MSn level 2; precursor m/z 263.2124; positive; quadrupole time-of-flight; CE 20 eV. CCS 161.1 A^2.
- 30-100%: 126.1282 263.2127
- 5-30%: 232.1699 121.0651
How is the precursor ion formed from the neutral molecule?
[M+H]+
Neutral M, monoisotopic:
262.2045
Formula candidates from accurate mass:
C16H26N2O (+2.3 ppm), C14H31O2P (-4.0 ppm), C15H31ClO (-4.7 ppm), C9H23FN8 (+8.2 ppm); 5 CHNOPSFCl formulas within 10 ppm
Neutral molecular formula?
C16H26N2O
Inferred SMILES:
C1CC(C)(CNCc2ccc(CO)cc2)CCN1C
